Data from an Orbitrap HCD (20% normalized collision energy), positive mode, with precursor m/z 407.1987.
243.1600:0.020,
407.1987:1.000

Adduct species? [M+H]+
Possible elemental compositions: C22H23FN6O (-0.8 ppm), C18H34ClF3O2S (-1.5 ppm), C24H32ClFS (+4.2 ppm), C17H33ClF2O6 (-4.8 ppm); 58 CHNOPSFCl formulas within 5 ppm
Determine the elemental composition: C22H23FN6O
Substructures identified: benzene ring; piperidine; pyrazole; pyrimidine; aryl fluoride
SMILES: Cc1cc(N2CCC(Cn3cnc4cc(F)ccc4c3=O)CC2)n2nc(C)cc2n1
